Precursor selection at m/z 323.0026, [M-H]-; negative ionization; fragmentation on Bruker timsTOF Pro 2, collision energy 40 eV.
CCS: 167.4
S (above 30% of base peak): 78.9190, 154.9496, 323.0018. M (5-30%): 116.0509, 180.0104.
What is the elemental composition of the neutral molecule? C13H13BrN2O3. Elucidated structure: CCN(C(=O)c1ccc(Br)cc1)C1CC(=O)NC1=O.
